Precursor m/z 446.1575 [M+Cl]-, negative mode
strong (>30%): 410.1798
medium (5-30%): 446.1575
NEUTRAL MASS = 411.1871
FORMULA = C22H23F2N5O
FRAGMENTS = 410.1798 C22H22F2N5O-
NEUTRAL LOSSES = ClH (hydrogen chloride) to 410.1798
SMILES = CN(C)C(=O)c1cccnc1N1CCC(c2ncc(-c3ccc(F)c(F)c3)[nH]2)CC1
INSTRUMENT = Orbitrap ID-X
COLLISION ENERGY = NCE 15
